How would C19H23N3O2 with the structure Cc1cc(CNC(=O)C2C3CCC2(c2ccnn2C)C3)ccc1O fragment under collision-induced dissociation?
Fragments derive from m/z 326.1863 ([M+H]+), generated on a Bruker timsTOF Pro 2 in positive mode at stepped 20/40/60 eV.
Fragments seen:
77.039 / 10 C6H5+;
91.055 / 7 C7H7+;
121.066 / 100 C8H9O+;
147.092 / 5 C9H11N2+;
161.108 / 7 C10H13N2+;
189.103 / 17 C11H13N2O+;
206.129 / 15 C11H16N3O+;
326.187 / 80 C19H24N3O2+
Ion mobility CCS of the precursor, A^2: 187.1
